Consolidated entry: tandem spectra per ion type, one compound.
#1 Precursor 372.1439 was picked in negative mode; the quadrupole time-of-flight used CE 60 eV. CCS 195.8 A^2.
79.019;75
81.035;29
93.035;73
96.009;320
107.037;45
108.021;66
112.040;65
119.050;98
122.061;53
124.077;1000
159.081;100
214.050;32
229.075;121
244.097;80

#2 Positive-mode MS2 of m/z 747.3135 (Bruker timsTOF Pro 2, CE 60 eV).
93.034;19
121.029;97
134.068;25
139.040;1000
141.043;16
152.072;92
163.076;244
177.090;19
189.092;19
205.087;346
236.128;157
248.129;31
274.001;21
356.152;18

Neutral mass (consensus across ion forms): 373.1512 from 372.1439 as [M-H]-, 373.1531 from 747.3135 as [2M+H]+
Deduce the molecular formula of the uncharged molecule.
C20H23NO6
MS2 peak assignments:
from the [M-H]- precursor, 159.081 C11H11O-, 124.077 C7H10NO-, 119.050 C8H7O-, 93.035 C6H5O-, 79.019 C5H3O-
Give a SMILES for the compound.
Cc1oc(CN(C)C(=O)CCc2ccc3c(c2)OCCCO3)cc1C(=O)O
